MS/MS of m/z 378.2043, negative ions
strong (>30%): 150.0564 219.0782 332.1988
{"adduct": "[M+HCOO]-", "candidate_formulas": "C11H27N9OS (+0.5 ppm), C18H27N3O3 (+2.6 ppm), C23H27NO (-9.5 ppm); 18 CHNOPSFCl formulas within 10 ppm", "formula": "C18H27N3O3", "groups": "amide, urea, benzene ring", "smiles": "CC(=O)Nc1cccc(OCCNC(=O)N(C)C2CCCCC2)c1", "instrument": "Bruker timsTOF Pro 2", "collision_energy": "20 eV", "ccs": "192.1"}
